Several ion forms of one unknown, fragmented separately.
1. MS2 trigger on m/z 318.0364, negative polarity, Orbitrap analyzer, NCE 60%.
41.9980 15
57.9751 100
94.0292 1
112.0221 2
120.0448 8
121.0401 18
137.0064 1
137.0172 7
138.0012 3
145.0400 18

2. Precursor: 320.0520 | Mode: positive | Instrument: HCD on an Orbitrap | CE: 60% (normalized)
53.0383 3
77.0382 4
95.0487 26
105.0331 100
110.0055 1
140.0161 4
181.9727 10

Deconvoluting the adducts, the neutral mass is 319.0437 from 318.0364 as [M-H]-, 319.0447 from 320.0520 as [M+H]+.
- From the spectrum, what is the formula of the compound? C14H13N3O2S2
- Label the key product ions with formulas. from the [M+H]+ precursor, 181.9727 C7H4NOS2+, 140.0161 C6H6NOS+, 105.0331 C7H5O+, 77.0382 C6H5+
- Enter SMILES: Cc1cc(C(N)=O)c(NC(=S)NC(=O)c2ccccc2)s1
